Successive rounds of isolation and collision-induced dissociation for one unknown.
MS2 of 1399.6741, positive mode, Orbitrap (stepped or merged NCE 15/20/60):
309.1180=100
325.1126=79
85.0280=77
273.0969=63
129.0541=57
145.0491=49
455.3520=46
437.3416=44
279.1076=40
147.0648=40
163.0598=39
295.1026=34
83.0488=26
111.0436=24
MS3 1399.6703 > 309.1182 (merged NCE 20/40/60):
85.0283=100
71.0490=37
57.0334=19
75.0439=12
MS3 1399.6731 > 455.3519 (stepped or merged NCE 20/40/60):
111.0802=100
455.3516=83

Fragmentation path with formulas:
C65H107O32+ -(C53H86O23)-> C12H21O9+
adduct: [M+H]+
formula: C65H106O32
class: Prenol lipids
smiles: O(C1OC(CO)C(OC2OC(CO)C(O)C(O)C2O)C(O)C1O)C1C(O)C(C)OC(OC2C(OC3CCC4(C)C(CCC5(C)C4CC=C4C6CC(C)(C)CCC6(C(=O)OC6OC(COC7OC(CO)C(O)C(O)C7O)C(O)C(O)C6O)CCC45C)C3(C)CO)OCC(O)C2O)C1O
name: Macranthoidin B
